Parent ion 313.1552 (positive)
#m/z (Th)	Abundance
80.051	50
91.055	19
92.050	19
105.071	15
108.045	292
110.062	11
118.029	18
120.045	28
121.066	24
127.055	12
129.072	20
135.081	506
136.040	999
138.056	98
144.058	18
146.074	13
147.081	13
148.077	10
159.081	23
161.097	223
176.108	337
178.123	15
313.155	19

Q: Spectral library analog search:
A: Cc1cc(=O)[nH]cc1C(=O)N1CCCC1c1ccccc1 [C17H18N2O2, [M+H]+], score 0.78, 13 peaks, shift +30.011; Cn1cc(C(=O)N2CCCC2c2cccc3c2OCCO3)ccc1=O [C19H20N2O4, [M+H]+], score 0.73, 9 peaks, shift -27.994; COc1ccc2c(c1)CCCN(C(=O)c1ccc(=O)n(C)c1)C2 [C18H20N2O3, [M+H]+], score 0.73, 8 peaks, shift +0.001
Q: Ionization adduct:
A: [M+H]+
Q: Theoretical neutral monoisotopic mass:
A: 312.1474
Q: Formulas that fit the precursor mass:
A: C9H22FN6O3P (+1.3 ppm), C18H20N2O3 (+1.7 ppm), C16H22F2N2S (+2.4 ppm); 37 CHNOPSFCl formulas within 10 ppm
Q: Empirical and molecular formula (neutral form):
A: C18H20N2O3
Q: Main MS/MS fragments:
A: 176.108 C11H14NO+; 136.040 C7H6NO2+; 135.081 C9H11O+
Q: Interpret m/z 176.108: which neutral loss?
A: C7H7NO2
Q: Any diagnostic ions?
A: 121.066 = methoxybenzyl
Q: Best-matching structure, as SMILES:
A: COc1ccc2c(c1)CCCN(C(=O)c1c[nH]c(=O)cc1C)C2
Q: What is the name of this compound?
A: 5-(7-methoxy-2,3,4,5-tetrahydro-1H-2-benzazepine-2-carbonyl)-4-methyl-1,2-dihydropyridin-2-one
Q: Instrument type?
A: Bruker timsTOF Pro 2
Q: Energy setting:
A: 40 eV
Q: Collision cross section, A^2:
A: 176.1
